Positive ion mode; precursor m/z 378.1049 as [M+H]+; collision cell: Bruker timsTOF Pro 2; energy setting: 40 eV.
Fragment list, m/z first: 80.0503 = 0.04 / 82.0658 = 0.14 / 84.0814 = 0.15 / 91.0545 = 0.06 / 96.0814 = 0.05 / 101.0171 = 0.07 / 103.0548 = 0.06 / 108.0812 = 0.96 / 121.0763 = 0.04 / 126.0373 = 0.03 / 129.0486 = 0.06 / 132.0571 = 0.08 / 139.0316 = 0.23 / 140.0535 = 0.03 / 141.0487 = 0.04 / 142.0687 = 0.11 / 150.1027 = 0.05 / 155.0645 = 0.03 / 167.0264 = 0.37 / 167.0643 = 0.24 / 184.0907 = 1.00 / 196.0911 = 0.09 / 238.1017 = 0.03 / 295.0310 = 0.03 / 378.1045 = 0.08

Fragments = 184.0907 C8H14N3S+; 167.0643 C8H11N2S+; 167.0264 C9H8ClO+; 139.0316 C8H8Cl+; 84.0814 C5H10N+
Diagnostic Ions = 91.0545 = benzyl/tropylium; 84.0814 = tetrahydropyridinium (piperidine type)
Formula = C18H20ClN3O2S
Groups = amide, secondary amine, benzene ring, piperidine, thiazole, aryl chloride
Smiles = O=C(Nc1ncc(C2CCNCC2)s1)C1COc2ccc(Cl)cc2C1
